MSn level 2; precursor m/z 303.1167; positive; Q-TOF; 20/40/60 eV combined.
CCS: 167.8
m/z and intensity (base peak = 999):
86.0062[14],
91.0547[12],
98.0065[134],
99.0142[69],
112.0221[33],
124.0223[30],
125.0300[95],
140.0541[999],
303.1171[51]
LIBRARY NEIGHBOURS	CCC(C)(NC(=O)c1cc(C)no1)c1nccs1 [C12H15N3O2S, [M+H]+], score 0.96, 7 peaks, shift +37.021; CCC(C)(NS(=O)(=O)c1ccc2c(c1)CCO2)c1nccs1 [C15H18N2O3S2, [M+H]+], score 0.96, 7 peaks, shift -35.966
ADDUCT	[M+H]+
FORMULA	C16H18N2O2S
FRAGMENTS	140.0541 C7H10NS+; 125.0300 C6H7NS+; 124.0223 C6H6NS+; 112.0221 C5H6NS+
SMILES	CCC(C)(NC(=O)C1Cc2ccccc2O1)c1nccs1
